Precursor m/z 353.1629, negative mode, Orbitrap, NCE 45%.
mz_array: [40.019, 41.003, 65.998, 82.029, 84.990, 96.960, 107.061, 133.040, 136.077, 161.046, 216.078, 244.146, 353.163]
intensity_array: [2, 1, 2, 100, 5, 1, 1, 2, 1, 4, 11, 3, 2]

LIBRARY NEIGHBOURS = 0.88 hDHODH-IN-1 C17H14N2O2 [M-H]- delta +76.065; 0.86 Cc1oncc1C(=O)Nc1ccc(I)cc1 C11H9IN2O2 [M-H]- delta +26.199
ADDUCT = [M-H]-
FORMULA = C19H22N4O3
RDBE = 11
SMILES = Cc1oncc1C(=O)Nc1ccc(NC(=O)C2CC23CCNCC3)cc1
